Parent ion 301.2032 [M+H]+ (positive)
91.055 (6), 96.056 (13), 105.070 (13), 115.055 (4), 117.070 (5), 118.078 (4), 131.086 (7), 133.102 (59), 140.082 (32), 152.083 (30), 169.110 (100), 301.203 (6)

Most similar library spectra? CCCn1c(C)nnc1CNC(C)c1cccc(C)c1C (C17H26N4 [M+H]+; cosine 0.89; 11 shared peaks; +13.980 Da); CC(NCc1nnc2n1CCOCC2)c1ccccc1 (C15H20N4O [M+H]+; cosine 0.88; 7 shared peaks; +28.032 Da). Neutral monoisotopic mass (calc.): 300.1950. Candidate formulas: C15H29N2O2P (-2.5 ppm), C17H24N4O (+3.0 ppm), C14H28N4OS (-8.2 ppm); 11 CHNOPSFCl formulas within 10 ppm. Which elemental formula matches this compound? C17H24N4O. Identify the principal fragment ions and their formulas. 169.110 C7H13N4O+; 152.083 C7H10N3O+; 140.082 C6H10N3O+; 133.102 C10H13+; 131.086 C10H11+; 105.070 C8H9+; 96.056 C4H6N3+; 91.055 C7H7+. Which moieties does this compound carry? secondary amine, benzene ring. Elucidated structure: c1cc(C)c(C)cc1C(C)NCc1nnc2n1CCOCC2. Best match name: [1-(3,4-dimethylphenyl)ethyl]({5H,6H,8H,9H-[1,2,4]triazolo[4,3-d][1,4]oxazepin-3-yl}methyl)amine. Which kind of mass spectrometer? Bruker timsTOF Pro 2. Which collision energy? 20/40/60 eV combined. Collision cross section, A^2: 168.0.
